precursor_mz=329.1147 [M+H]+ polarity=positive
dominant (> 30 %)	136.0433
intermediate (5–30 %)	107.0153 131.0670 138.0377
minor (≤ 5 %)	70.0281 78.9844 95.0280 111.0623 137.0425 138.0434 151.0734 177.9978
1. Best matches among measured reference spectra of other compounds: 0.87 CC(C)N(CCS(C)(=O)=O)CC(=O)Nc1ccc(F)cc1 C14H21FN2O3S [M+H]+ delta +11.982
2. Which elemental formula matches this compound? C12H19F3N2O3S
3. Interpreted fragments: 136.0433 C4H10NO2S+, 131.0670 C7H9F2+, 107.0153 C3H7O2S+
4. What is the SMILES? C1(C(F)(F)F)CCCC(NC(=O)N2CCS(=O)(=O)CC2)C1
5. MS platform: Bruker timsTOF Pro 2
6. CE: 40 eV
7. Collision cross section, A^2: 173.4
